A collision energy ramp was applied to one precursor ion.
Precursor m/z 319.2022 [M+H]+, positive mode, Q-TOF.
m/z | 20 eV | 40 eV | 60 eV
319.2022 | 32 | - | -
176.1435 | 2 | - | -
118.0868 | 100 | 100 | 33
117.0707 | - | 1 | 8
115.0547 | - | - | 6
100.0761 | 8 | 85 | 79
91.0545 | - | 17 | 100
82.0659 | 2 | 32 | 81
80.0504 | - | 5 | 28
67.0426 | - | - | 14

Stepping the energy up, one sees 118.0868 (C5H12NO2+) lose its lead to 91.0545 (C7H7+).
Q: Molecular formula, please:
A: C18H26N2O3
Q: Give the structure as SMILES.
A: O=C(NC1CCCC(c2ccccc2)C1)N1CC(O)CC1CO
Q: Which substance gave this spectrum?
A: (2S,4S)-4-hydroxy-2-(hydroxymethyl)-N-(3-phenylcyclohexyl)pyrrolidine-1-carboxamide
